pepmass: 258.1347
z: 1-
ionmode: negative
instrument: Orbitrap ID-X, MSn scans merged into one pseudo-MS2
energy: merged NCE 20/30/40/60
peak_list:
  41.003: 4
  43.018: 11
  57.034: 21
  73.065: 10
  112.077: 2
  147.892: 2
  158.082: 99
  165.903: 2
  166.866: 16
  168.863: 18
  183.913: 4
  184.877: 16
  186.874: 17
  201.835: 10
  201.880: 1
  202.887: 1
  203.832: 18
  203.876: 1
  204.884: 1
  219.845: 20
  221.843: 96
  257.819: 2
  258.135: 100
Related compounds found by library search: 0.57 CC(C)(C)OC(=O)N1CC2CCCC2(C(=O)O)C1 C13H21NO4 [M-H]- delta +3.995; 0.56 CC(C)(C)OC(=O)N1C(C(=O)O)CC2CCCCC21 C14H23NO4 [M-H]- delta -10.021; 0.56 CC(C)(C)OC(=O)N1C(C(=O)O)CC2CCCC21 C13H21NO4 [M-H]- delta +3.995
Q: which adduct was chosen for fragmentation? [M-H]-
Formula: C12H21NO5
Annotated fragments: 158.082 C7H12NO3-; 73.065 C4H9O-; 57.034 C3H5O-; 43.018 C2H3O-; 41.003 C2HO-
Structure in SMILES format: OC(=O)C1CN(C(=O)OC(C)(C)C)CC(C)(C)O1
